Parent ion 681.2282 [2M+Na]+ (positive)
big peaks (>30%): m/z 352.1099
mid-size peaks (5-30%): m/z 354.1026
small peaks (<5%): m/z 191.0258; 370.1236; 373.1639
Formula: C17H19N3O2S
Instrument: Bruker timsTOF Pro 2
Collision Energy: stepped 20/40/60 eV
Ccs: 245.0
